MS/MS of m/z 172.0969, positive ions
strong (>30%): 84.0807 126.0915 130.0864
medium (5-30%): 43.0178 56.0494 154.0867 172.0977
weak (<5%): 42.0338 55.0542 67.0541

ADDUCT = [M+H]+
NEUTRAL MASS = 171.0895
CANDIDATE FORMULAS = C8H13NO3 (+0.5 ppm)
FORMULA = C8H13NO3
PRECURSOR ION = C8H14NO3+
FRAGMENTS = 130.0864 C6H12NO2+; 126.0915 C7H12NO+; 84.0807 C5H10N+
DIAGNOSTIC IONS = 84.0807 = tetrahydropyridinium (piperidine type)
CLASS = Carboxylic acids and derivatives
SMILES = CC(=O)N1CCCCC1C(=O)O
INSTRUMENT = Orbitrap ID-X, MSn scans merged into one pseudo-MS2
COLLISION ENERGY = stepped or merged NCE 15/20/40/60
